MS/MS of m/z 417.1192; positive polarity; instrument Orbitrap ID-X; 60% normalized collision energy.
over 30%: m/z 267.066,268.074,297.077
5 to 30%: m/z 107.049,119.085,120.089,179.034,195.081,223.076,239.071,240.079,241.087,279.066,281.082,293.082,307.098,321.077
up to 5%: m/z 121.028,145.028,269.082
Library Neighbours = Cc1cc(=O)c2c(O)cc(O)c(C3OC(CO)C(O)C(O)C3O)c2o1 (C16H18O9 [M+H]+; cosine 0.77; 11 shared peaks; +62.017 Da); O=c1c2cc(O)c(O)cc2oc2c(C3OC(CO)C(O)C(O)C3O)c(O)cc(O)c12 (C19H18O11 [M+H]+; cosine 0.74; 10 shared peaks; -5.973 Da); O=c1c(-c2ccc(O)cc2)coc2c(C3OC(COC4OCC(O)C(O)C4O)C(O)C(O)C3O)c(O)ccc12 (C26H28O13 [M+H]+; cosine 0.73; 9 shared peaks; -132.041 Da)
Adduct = [M+H]+
Candidate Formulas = C15H22ClN6O4P (-2.3 ppm), C15H22F2O11 (-2.6 ppm), C21H20O9 (+2.9 ppm), C18H25Cl2F3O3 (-3.3 ppm), C11H25Cl2F3N6OS (-4.9 ppm); 115 CHNOPSFCl formulas within 5 ppm
Formula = C21H20O9
Fragments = 297.077 C17H13O5+; 281.082 C17H13O4+; 268.074 C16H12O4+; 267.066 C16H11O4+; 239.071 C15H11O3+
Groups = phenol, alcohol, benzene ring
Smiles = O=c1c(-c2ccc(O)cc2)coc2c(C3OC(CO)C(O)C(O)C3O)c(O)ccc12
Name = Puerarin
Main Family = Fabaceae
